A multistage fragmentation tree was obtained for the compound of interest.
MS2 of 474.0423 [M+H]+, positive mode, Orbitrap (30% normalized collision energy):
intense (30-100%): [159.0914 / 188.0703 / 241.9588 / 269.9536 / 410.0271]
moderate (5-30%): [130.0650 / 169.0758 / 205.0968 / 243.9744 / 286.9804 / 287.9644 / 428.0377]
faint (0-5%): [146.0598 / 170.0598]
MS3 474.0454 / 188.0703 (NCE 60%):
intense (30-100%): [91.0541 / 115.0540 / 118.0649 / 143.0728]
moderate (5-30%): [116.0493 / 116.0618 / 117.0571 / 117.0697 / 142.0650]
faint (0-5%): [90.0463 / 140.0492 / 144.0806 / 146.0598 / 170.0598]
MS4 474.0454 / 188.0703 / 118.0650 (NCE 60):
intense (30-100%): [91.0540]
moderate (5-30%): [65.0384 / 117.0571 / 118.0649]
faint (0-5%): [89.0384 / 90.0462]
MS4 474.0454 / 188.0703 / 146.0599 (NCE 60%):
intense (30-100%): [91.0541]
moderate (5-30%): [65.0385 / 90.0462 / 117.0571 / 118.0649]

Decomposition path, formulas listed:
C22H18Cl2N3O3S+, minus C11H8Cl2N2OS gives C11H10NO2+, minus C3H2O2 gives C8H8N+
C22H18Cl2N3O3S+, minus C11H8Cl2N2OS gives C11H10NO2+, minus C2H2O gives C9H8NO+
Q: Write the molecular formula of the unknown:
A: C22H17Cl2N3O3S
Q: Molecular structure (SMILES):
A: O=C(Cc1csc(-c2c(Cl)cccc2Cl)n1)NC(Cc1c[nH]c2ccccc12)C(=O)O
